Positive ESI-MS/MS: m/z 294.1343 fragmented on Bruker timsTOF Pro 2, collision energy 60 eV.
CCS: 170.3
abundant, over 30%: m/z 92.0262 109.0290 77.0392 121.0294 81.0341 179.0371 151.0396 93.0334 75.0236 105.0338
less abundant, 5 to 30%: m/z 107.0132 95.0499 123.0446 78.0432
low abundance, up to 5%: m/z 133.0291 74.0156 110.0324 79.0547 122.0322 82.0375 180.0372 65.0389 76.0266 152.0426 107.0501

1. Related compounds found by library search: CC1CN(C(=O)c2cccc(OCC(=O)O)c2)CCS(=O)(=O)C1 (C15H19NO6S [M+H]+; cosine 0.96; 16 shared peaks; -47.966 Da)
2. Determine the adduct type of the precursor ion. [M+H]+
3. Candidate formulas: C11H15F4N5 (+2.3 ppm), C15H19NO5 (+2.4 ppm), C10H20ClN5O3 (+5.3 ppm), C16H20FNOS (+7.0 ppm); 23 CHNOPSFCl formulas within 10 ppm
4. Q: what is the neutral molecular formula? C15H19NO5
5. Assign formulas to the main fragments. 121.0294 C7H5O2+; 109.0290 C6H5O2+; 92.0262 C6H4O+; 81.0341 C5H5O+; 77.0392 C6H5+
6. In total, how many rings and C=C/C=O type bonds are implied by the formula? 7
7. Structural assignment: O=C(O)COc1cccc(C(=O)NCC2CCCOC2)c1
